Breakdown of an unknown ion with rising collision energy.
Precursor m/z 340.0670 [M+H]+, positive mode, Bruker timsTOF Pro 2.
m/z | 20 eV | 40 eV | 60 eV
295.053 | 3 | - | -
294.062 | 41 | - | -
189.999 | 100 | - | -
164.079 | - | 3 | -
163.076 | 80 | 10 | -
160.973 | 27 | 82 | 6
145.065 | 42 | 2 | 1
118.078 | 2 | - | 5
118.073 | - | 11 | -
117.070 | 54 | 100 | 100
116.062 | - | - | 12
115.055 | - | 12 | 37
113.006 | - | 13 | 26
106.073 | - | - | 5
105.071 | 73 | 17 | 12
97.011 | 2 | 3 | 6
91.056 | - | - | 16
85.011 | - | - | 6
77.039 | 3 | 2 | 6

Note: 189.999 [C6H8NO2S2+] is the top peak at low CE, replaced by 117.070 [C9H9+] once the energy is high.
Question: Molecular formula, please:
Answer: C15H17NO4S2
Question: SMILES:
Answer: Cc1ccc(S(=O)(=O)NCCc2ccc(CC(=O)O)cc2)s1
